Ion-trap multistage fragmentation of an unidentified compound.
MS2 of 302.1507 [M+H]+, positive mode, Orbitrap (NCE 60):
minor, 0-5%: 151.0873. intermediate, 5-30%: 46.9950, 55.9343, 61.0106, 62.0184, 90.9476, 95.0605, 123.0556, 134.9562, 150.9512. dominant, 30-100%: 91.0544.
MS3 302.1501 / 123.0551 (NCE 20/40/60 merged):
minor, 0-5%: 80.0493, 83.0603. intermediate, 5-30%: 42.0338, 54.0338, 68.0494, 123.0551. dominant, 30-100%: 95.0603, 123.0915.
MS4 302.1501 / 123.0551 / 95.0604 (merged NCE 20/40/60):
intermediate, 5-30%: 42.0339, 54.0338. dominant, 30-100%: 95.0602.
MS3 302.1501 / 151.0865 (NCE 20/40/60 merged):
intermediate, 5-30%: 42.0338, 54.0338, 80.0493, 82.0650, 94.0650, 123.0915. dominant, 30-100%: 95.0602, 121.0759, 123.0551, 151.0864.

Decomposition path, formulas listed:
C16H20N3O3+, minus C10H13NO2 gives C6H7N2O+, minus CO gives C5H7N2+
C16H20N3O3+, minus C8H9NO2 gives C8H11N2O+
Which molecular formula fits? C16H19N3O3
Best-matching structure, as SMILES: Cn1cc(C2CCOC2C(=O)NOCc2ccccc2)cn1
